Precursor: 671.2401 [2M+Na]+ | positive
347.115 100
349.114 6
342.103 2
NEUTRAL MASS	324.1256
FORMULA	C14H20N4O3S
PRECURSOR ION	C28H40N8NaO6S2+
INSTRUMENT	Bruker timsTOF Pro 2
COLLISION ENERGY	20 eV
CCS	248.3
